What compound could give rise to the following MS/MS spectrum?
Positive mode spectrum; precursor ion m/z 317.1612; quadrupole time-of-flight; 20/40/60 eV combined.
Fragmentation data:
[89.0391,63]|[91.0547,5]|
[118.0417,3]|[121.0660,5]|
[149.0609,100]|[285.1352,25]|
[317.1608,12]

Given [M+H]+, one obtains M = 317.1612 - 1.0073 = 316.1539 Da.
Of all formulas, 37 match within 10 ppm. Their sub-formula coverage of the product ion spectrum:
C9H20N10OS -1.0 ppm, 100%
C16H20N4O3 +1.2 ppm, 100%
C13H21FN4O4 -2.4 ppm, 100%
C11H21ClN8O +3.9 ppm, 100%
C14H25N2O4P -4.0 ppm, 100%
Result: C16H20N4O3 (+1.2 ppm, RDBE 9). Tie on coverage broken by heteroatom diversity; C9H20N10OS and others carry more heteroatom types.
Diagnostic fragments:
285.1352 C15H17N4O2+, loss of methanol (CH4O)
149.0609 C9H9O2+, loss of C7H12N4O
121.0660 C8H9O+, loss of C8H12N4O2
91.0547 C7H7+, loss of C9H14N4O3; benzyl/tropylium
89.0391 C7H5+, loss of C9H16N4O3
Fragment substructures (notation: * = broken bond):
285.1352 *Cc1ccc(C(=O)N2CCCC(c3nc(=O)[nH][nH]3)C2)cc1
149.0609 *C(=O)c1ccc(COC)cc1
121.0660 *c1ccc(COC)cc1
91.0547 *Cc1ccc(*)cc1
Hence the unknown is COCc1ccc(C(=O)N2CCCC(c3nc(=O)[nH][nH]3)C2)cc1, corresponding to C16H20N4O3.
